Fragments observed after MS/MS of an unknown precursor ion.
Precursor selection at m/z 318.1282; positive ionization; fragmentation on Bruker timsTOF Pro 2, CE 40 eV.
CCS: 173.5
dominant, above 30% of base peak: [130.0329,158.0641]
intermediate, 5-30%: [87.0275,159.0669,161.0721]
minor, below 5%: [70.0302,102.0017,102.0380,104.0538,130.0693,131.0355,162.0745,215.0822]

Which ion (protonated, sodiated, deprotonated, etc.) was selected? [M+H]+. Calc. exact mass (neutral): 317.1198. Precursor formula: C16H20N3O2S+. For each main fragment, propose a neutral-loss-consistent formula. 161.0721 C9H9N2O+; 158.0641 C7H12NOS+; 130.0329 C5H8NOS+; 102.0380 C4H8NS+; 87.0275 C4H7S+. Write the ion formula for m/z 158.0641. C7H12NOS+. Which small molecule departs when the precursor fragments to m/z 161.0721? C7H11NOS. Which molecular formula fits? C16H19N3O2S. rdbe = 9. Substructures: amide; thioether; benzene ring; pyrimidine. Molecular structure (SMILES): Cc1nc2ccccc2c(=O)n1CCC(=O)N1CCSCC1. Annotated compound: 2-methyl-3-[3-oxo-3-(thiomorpholin-4-yl)propyl]-3,4-dihydroquinazolin-4-one.
